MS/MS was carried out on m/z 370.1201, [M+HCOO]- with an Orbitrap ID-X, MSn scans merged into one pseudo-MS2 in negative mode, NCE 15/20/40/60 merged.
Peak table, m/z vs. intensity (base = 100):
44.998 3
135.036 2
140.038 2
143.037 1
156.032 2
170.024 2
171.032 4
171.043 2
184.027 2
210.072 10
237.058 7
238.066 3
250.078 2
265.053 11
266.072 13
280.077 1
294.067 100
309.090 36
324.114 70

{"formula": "C18H16FN3O2", "fragments": "324.114 C18H15FN3O2-", "class": "Anisoles", "groups": "methoxy, aniline nitrogen, benzene ring, pyrazole, aryl fluoride", "smiles": "COc1cc2c(cc1OC)-c1[nH]nc(Nc3cccc(F)c3)c1C2"}
